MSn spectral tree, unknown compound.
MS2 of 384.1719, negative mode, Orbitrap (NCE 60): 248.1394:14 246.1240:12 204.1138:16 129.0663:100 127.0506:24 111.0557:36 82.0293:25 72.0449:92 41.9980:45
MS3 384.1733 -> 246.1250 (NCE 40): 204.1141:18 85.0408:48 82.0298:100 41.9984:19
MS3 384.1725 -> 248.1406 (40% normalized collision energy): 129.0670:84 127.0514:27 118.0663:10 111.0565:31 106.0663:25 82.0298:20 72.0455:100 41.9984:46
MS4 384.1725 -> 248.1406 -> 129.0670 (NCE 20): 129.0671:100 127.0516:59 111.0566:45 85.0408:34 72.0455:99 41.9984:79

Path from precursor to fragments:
C21H23FN3O3- -(C8H7FO)-> C13H16N3O2-
C21H23FN3O3- -(C8H5FO)-> C13H18N3O2- -(C8H9N)-> C5H9N2O2-
1. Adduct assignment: [M-H]-
2. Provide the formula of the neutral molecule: C21H24FN3O3
3. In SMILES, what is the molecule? CCc1cnccc1CNC(=O)C1CC(O)CN1C(=O)Cc1ccccc1F
